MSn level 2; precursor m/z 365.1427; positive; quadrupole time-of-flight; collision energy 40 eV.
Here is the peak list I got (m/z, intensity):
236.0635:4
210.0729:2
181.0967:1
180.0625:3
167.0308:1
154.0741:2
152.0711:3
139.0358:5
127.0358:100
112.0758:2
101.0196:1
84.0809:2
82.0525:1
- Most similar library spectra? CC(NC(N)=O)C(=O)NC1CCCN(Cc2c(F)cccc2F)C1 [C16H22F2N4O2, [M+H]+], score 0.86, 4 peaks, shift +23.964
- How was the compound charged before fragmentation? [M+H]+
- Identify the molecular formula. C17H18F2N4O3
- Peak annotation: 236.0635 C11H8F2N3O+; 127.0358 C7H5F2+
- Structural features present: carboxylic acid; amide; benzene ring; piperidine; aryl fluoride
- SMILES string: Cc1c(C(=O)N2CCCC(C(=O)O)C2)nnn1Cc1ccc(F)cc1F
